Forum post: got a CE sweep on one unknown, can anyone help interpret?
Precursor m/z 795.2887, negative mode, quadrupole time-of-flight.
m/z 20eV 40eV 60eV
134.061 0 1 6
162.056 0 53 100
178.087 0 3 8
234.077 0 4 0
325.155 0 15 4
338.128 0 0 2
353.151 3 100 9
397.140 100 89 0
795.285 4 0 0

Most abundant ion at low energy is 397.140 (C21H21N2O6-); at high energy it is 162.056 (C9H8NO2-).
1. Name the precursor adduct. [2M-H]-
2. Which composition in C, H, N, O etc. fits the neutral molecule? C21H22N2O6
3. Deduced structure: COc1ccc(CNC(=O)CCN2C(=O)C(C)Oc3ccccc32)cc1C(=O)O
